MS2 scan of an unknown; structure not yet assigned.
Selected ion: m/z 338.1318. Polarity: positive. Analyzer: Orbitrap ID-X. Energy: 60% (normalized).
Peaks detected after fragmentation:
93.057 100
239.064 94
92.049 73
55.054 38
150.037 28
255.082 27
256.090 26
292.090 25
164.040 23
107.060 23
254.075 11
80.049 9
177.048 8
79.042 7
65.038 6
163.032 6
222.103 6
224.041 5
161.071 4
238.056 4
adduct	[M+H]+
fragments	292.090 C17H14N3S+; 256.090 C14H14N3S+; 239.064 C14H11N2S+; 164.040 C8H8N2S+; 150.037 C8H8NS+; 93.057 C6H7N+; 92.049 C6H6N+; 55.054 C4H7+
formula	C19H19N3OS
smiles	Cc1cccc2sc(N(Cc3cccnc3)C(=O)C3CCC3)nc12
